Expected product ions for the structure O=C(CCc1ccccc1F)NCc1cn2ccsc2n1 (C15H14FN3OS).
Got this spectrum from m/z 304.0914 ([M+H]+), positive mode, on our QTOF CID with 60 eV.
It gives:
137.0173:100 [C6H5N2S+]
111.0014:76
103.0545:10 [C8H7+]
110.0061:8
109.0451:6 [C7H6F+]
77.0387:5 [C6H5+]
123.0609:4 [C8H8F+]
CCS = 162.0
